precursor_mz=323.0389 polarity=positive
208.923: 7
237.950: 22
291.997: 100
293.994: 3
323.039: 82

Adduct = [M+H]+
Candidate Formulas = C11H7F5N4S (+1.4 ppm), C12H16Cl2N2O2S (+2.1 ppm), C18H8ClFN2O (+2.2 ppm), C12H10ClF3N2O3 (-4.9 ppm), C9H16ClFO7S (+8.4 ppm); 105 CHNOPSFCl formulas within 10 ppm
Formula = C12H16Cl2N2O2S
Fragments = 291.997 C11H12Cl2NO2S+; 237.950 C7H6Cl2NO2S+; 208.923 C6H3Cl2O2S+
Rdbe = 5
Smiles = CNC1CCCN(S(=O)(=O)c2ccc(Cl)c(Cl)c2)C1
Instrument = Bruker timsTOF Pro 2
Collision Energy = 20 eV
Ccs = 171.3
